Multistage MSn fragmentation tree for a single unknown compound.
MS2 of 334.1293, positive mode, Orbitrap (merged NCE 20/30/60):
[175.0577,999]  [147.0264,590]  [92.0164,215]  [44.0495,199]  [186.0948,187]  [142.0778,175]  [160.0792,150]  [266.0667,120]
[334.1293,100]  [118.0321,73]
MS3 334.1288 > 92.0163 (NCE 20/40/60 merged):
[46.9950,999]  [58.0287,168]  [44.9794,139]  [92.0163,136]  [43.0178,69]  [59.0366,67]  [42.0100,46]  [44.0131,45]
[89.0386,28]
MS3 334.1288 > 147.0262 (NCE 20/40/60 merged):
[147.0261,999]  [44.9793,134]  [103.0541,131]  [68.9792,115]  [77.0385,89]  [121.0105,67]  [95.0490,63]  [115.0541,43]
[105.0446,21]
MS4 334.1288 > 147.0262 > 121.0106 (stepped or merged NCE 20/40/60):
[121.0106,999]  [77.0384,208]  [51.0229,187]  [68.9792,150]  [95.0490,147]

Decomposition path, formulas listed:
C18H24NOS2+ -(C16H18S)-> C2H6NOS+
C18H24NOS2+ -(C9H17NOS)-> C9H7S+ -(C2H2)-> C7H5S+
1. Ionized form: [M+H]+
2. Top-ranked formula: C18H23NOS2
3. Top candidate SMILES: CC(Cc1csc2ccccc12)NC(=O)CSC1CCCC1
